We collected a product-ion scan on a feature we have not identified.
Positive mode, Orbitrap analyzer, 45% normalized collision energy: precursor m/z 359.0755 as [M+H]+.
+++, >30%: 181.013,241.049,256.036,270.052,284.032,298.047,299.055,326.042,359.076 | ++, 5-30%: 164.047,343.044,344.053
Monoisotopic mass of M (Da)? 358.0689. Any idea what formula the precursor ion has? C18H15O8+. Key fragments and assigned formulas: 344.053 C17H12O8+, 343.044 C17H11O8+, 326.042 C17H10O7+, 299.055 C16H11O6+, 298.047 C16H10O6+, 284.032 C15H8O6+, 270.052 C15H10O5+, 164.047 C9H8O3+. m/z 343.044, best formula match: C17H11O8+. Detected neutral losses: CH3 (a methyl radical) to 344.053. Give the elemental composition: C18H14O8. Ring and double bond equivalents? 12. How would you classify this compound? Phenylpropanoids and polyketides > Isoflavonoids. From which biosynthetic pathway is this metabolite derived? Shikimates and Phenylpropanoids; Isoflavonoids. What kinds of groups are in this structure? phenol, methoxy, benzene ring. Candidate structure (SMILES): c1(=O)c(-c2cc(O)c(OC)c(OC)c2)coc2cc3c(c(O)c12)OCO3. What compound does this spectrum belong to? Dichotomitin.
